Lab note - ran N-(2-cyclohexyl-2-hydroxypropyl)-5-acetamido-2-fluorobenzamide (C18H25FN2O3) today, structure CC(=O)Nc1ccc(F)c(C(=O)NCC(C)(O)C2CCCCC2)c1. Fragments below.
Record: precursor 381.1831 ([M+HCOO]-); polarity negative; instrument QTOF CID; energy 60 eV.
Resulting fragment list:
<mzs>82.0295 90.0343 110.0405 132.0456 136.0207 152.0515</mzs>
<intensities>11 18 95 100 15 76</intensities>
<ann>"C4H4NO-" "C6H4N-" "C6H5FN-" "C8H6NO-" "C7H3FNO-" "C8H7FNO-"</ann>
CCS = 188.5
